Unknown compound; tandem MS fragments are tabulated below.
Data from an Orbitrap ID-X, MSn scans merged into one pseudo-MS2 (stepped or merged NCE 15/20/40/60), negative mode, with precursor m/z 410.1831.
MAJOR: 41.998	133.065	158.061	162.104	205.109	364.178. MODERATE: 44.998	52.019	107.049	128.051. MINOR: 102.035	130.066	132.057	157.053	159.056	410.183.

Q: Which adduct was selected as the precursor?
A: [M+HCOO]-
Q: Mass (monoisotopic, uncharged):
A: 365.1852
Q: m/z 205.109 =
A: C10H13N4O-
Q: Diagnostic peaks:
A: 41.998 = cyanate
Q: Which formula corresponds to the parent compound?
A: C20H23N5O2
Q: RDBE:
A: 12
Q: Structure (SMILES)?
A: c1ccccc1N1CC(NC(=O)Nc2ccc(N3CCCC3)nc2)CC1=O
